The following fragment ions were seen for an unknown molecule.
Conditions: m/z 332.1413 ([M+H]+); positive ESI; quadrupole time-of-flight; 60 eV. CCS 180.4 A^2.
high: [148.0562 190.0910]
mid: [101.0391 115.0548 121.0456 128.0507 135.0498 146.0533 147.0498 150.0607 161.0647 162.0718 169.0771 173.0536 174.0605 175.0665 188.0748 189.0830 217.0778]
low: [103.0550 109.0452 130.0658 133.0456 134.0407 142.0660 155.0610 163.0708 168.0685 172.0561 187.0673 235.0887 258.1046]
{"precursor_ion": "C17H19FN3O3+", "formula": "C17H18FN3O3", "rdbe": "10", "smiles": "Cc1cc(C)n(-c2ccc(C(=O)N(CC(=O)O)C3CC3)cc2F)n1"}
